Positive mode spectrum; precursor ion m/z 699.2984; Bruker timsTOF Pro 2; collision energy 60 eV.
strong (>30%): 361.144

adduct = [2M+Na]+
neutral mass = 338.1543
formula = C19H19FN4O
